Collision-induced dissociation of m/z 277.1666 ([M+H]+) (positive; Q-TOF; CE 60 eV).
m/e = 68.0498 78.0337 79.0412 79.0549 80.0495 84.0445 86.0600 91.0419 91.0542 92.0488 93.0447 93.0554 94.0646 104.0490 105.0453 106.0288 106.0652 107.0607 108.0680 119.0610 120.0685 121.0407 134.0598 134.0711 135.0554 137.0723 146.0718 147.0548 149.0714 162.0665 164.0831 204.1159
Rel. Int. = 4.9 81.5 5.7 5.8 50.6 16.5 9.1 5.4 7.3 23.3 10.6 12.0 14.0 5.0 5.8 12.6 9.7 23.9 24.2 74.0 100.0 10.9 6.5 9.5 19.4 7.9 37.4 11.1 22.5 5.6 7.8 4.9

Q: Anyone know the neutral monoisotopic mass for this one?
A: 276.1586
Q: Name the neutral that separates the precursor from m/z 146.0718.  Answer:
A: C6H13NO2
Q: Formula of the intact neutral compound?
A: C14H20N4O2
Q: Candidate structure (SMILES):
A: C=CCNC(=O)c1ccc(N(C)CCC(=O)NC)nc1
